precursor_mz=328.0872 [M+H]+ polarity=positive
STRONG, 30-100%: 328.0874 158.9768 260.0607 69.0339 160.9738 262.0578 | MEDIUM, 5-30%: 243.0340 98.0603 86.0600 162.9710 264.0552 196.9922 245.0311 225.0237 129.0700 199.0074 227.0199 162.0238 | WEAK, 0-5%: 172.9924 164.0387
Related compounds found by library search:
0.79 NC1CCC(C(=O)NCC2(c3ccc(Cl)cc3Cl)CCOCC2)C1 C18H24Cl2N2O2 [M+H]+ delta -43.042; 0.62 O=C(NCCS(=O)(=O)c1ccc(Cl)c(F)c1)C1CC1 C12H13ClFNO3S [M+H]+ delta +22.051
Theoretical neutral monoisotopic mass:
327.0793
From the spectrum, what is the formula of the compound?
C16H19Cl2NO2
Best-matching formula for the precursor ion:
C16H20Cl2NO2+
Present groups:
amide, benzene ring, aryl chloride
Translate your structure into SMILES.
O=C(NCC1(c2ccc(Cl)cc2Cl)CCOCC1)C1CC1
MS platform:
Bruker timsTOF Pro 2
Energy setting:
20/40/60 eV combined
CCS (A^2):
169.7
